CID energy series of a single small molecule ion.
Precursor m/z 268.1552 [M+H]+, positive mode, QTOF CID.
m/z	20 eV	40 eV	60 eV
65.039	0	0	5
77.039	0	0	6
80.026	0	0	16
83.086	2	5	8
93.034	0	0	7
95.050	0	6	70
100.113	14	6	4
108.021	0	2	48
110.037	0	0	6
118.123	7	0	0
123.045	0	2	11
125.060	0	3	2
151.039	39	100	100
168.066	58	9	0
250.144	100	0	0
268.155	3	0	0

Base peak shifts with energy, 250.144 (C14H20NO3+) first, then 151.039 (C8H7O3+) at the top of the ramp.
Fragmentation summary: 250.144 C14H20NO3+, 168.066 C8H10NO3+, 151.039 C8H7O3+, 123.045 C7H7O2+, 108.021 C6H4O2+, 100.113 C6H14N+, 95.050 C6H7O+, 80.026 C5H4O+
Assigned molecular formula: C14H21NO4
Structural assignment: COc1ccc(C(=O)NC(C)(C)C(C)(C)O)c(O)c1
